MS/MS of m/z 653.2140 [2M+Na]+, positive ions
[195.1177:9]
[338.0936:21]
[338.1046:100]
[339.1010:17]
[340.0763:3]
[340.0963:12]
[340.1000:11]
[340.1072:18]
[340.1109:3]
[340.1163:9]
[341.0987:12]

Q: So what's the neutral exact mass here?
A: 315.1138
Q: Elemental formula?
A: C17H18ClN3O
Q: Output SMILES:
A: Cc1ncc(Cl)c(C(=O)N2CCCC(c3ccccc3)C2)n1
Q: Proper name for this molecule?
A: 5-chloro-2-methyl-4-(3-phenylpiperidine-1-carbonyl)pyrimidine
Q: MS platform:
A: Bruker timsTOF Pro 2
Q: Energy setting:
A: 40 eV
Q: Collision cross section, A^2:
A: 255.5
